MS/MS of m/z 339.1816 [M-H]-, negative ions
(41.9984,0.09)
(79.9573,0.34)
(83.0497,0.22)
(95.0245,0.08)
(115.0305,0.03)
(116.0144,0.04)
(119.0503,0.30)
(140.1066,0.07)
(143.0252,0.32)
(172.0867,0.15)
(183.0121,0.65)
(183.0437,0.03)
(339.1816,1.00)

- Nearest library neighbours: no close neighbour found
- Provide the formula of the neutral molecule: C19H24N4O2
- Product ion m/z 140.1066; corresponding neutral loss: C13H11O2
- Contained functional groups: urea; benzene ring; morpholine; pyrazole
- Output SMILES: Cn1cc(NC(=O)N2CCOC3(CCCC3)C2)c(-c2ccccc2)n1
- Chemical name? N-(1-methyl-3-phenyl-1H-pyrazol-4-yl)-6-oxa-9-azaspiro[4.5]decane-9-carboxamide
- Instrument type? Orbitrap ID-X, MSn scans merged into one pseudo-MS2
- Energy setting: NCE 20/40/45/60 merged
